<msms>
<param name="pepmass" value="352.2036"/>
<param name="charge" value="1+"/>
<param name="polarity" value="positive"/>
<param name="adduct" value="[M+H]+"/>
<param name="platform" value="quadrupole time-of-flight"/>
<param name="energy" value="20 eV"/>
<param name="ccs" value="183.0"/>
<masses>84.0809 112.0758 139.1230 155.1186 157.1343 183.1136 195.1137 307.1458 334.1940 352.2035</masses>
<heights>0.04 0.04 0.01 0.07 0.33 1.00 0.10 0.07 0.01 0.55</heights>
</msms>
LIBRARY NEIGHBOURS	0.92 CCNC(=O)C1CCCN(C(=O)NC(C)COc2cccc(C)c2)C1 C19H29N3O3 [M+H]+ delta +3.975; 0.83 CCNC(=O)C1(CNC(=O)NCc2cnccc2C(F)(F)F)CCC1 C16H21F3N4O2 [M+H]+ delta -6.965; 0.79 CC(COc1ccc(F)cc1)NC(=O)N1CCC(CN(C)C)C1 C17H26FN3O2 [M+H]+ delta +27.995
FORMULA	C18H26FN3O3
FRAGMENTS	307.1458 C16H20FN2O3+; 157.1343 C8H17N2O+; 155.1186 C8H15N2O+; 112.0758 C6H10NO+; 84.0809 C5H10N+
SMILES	O=C(NCC)C1CCCN(C(=O)NC(C)COc2ccc(F)cc2)C1
